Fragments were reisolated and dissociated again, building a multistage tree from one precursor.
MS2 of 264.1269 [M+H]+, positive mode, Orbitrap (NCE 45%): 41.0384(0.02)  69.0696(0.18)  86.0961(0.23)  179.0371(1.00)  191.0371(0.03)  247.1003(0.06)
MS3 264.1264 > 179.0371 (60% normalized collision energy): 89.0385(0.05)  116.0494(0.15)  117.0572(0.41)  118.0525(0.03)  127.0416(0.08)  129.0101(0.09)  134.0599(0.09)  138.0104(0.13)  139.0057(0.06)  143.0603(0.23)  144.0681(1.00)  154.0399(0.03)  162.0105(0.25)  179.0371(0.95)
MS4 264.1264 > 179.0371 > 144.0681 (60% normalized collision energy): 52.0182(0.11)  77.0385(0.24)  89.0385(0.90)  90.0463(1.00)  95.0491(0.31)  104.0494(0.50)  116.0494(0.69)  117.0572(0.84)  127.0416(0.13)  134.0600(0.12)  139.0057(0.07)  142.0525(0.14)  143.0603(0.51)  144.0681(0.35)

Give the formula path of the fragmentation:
C14H19ClN3+ -(C5H11N)-> C9H8ClN2+ -(Cl)-> C9H8N2+
Formula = C14H18ClN3
Class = Aminoquinolines and derivatives
Smiles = CC(CCCN)Nc1ccnc2cc(Cl)ccc12
Name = Didesethyl Chloroquine
